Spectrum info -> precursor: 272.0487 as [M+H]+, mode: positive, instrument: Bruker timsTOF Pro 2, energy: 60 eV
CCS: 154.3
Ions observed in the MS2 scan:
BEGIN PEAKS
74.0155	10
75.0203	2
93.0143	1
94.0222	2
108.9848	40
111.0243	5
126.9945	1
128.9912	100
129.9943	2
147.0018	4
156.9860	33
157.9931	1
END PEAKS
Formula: C12H11ClFNO3
Smiles: O=C(O)C1CCCN1C(=O)c1cc(Cl)ccc1F
